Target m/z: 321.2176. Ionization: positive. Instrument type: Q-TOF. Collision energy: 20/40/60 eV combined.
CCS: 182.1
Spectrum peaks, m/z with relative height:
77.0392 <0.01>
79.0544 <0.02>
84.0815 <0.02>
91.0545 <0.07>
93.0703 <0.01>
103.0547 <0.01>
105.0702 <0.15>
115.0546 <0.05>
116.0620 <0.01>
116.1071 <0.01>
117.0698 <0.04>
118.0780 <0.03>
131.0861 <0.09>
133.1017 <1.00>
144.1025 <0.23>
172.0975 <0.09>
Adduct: [M+H]+
Formula: C18H28N2O3
Smiles: COCC(=O)NC(C(=O)NC(C)c1cc(C)ccc1C)C(C)C
